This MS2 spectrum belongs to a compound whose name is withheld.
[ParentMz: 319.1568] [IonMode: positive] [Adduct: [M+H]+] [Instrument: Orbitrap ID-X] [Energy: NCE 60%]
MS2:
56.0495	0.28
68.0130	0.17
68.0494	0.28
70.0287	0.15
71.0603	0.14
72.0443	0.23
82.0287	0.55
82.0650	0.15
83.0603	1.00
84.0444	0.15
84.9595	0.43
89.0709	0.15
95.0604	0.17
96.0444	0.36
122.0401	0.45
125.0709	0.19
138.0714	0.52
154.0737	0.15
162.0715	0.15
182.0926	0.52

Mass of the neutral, [M+H]+ basis: 319.1568 - 1.0073 = 318.1495 Da
Taking C16H19FN4O2 from the 17 candidates at 5 ppm (+1.0 ppm error, RDBE 9).
The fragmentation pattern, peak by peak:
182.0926 C8H12N3O2+, loss of C8H8FN
162.0715 C10H9FN+, loss of C6H11N3O2
138.0714 C8H9FN+, loss of C8H11N3O2
122.0401 C7H5FN+, loss of C9H15N3O2
95.0604 C5H7N2+, loss of C11H13FN2O2
83.0603 C4H7N2+, loss of C12H13FN2O2
68.0494 C4H6N+, loss of C12H14FN3O2
56.0495 C3H6N+, loss of C13H14FN3O2
These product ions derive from Cn1c(N2CCN(c3ccccc3F)CC2)cc(=O)n(C)c1=O, molecular formula C16H19FN4O2.
